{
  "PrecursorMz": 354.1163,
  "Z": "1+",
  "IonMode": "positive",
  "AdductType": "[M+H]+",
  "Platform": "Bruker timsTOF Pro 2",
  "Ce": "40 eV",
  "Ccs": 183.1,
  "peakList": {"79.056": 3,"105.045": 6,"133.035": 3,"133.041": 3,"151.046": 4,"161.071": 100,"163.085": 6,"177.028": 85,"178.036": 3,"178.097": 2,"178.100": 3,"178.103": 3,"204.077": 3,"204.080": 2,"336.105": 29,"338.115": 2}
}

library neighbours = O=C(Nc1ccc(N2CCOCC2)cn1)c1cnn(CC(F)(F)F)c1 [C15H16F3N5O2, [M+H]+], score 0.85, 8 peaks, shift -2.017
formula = C15H14F3N5O2
smiles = O=C(Nc1ccc(N2CCCC2=O)cn1)c1cnn(CC(F)(F)F)c1
